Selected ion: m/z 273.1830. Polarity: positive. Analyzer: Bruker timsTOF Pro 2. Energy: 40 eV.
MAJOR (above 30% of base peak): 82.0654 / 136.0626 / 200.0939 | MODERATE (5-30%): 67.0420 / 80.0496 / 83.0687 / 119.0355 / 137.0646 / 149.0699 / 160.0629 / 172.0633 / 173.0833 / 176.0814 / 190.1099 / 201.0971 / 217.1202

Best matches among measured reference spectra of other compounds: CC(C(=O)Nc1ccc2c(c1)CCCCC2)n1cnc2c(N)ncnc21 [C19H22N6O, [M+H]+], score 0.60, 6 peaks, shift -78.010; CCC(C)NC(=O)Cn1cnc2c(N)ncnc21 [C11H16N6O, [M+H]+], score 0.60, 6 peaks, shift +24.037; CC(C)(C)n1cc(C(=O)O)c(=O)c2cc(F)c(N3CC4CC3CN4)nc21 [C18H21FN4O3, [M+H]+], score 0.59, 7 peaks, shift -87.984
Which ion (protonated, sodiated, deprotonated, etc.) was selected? [M+H]+
What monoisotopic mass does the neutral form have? 272.1749
Assigned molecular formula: C14H20N6
Q: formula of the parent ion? C14H21N6+
Q: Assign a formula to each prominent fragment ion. 217.1202 C10H13N6+, 200.0939 C10H10N5+, 160.0629 C7H6N5+, 82.0654 C5H8N+, 67.0420 C4H5N+
Name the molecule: rac-(1R,5S)-3-{1-tert-butyl-1H-pyrazolo[3,4-d]pyrimidin-4-yl}-3-azabicyclo[3.1.0]hexan-1-amine
Can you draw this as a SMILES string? CC(C)(C)n1ncc2c(N3CC4CC4(N)C3)ncnc21
